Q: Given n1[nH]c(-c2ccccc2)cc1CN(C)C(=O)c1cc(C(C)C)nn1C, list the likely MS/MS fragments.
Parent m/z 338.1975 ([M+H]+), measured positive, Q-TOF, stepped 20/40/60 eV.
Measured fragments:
• x=83.0614 | rel=3 | ann=C4H7N2+
• x=108.0690 | rel=3 | ann=C6H8N2+
• x=125.1083 | rel=3 | ann=C7H13N2+
• x=127.0551 | rel=15
• x=128.0629 | rel=34
• x=140.0827 | rel=3 | ann=C6H10N3O+
• x=151.0875 | rel=34 | ann=C8H11N2O+
• x=157.0770 | rel=100 | ann=C10H9N2+
• x=182.1298 | rel=58 | ann=C9H16N3O+
• x=281.1765 | rel=2
• x=307.1563 | rel=15 | ann=C18H19N4O+
• x=338.1985 | rel=21 | ann=C19H24N5O+
